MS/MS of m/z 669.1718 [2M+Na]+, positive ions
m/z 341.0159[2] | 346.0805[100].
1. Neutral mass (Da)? 323.0906
2. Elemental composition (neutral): C17H13N3O4
3. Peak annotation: 346.0805 C17H13N3NaO4+
4. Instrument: Bruker timsTOF Pro 2
5. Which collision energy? 40 eV
6. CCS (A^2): 236.4
